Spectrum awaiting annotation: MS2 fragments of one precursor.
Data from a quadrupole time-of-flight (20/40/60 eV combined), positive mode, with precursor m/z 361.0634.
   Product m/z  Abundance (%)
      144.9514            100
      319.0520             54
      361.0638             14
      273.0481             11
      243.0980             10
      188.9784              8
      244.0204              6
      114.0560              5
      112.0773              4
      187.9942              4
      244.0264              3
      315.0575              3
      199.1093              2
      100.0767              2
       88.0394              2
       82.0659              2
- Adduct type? [M+H]+
- Which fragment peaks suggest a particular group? 100.0767 = methylene-morpholinium
- Determine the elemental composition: C14H17ClN2O5S
- Number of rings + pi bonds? 7
- Groups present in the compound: carboxylic acid, amide, morpholine, thiophene, aryl chloride
- Which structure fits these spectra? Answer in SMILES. OC(=O)CN(CC1CN(C(=O)c2ccc(Cl)s2)CCO1)C(C)=O
- Proposed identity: 2-(N-{[4-(5-chlorothiophene-2-carbonyl)morpholin-2-yl]methyl}acetamido)acetic acid
